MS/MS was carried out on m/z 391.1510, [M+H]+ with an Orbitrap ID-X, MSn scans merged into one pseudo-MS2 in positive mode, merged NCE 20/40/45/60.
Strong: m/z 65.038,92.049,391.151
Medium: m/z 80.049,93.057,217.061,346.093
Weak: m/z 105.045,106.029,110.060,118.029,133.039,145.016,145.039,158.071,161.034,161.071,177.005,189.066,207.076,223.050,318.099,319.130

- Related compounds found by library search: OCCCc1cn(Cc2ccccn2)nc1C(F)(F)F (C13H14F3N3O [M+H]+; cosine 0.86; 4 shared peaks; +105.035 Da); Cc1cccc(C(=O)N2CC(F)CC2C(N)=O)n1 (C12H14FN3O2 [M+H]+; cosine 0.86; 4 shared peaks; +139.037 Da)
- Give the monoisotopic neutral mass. 390.1440
- Candidate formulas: C20H18N6O3 (-0.8 ppm), C14H19N10O2P (+1.8 ppm), C18H28FO4PS (+1.9 ppm), C17H24F2N2O4S (+3.2 ppm), C14H28FO9P (-4.5 ppm); 72 CHNOPSFCl formulas within 5 ppm
- Empirical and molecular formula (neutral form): C20H18N6O3
- Which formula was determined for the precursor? C20H19N6O3+
- Annotate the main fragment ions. 346.093 C18H12N5O3+; 319.130 C17H15N6O+; 217.061 C11H9N2O3+; 93.057 C6H7N+; 92.049 C6H6N+; 80.049 C5H6N+
- Structure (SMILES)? CCn1c(=O)[nH]c2cc(C(=O)Nc3cnn(Cc4cccnc4)c3)ccc2c1=O
